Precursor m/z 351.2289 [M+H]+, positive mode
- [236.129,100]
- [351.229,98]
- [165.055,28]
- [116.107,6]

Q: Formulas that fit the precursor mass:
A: C20H26N6 (-0.8 ppm), C19H30N2O4 (+3.0 ppm), C12H27FN8O3 (+7.4 ppm); 25 CHNOPSFCl formulas within 10 ppm
Q: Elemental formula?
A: C19H30N2O4
Q: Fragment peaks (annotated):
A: 236.129 C13H18NO3+, 165.055 C9H9O3+, 116.107 C6H14NO+
Q: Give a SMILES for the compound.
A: COc1ccc(C(=O)NCC(C)(C)N2CC(C)OC(C)C2)cc1OC
Q: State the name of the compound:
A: N-[2-(2,6-dimethylmorpholin-4-yl)-2-methylpropyl]-3,4-dimethoxybenzamide
Q: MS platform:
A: Bruker timsTOF Pro 2
Q: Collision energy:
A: 20 eV
Q: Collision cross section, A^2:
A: 192.5
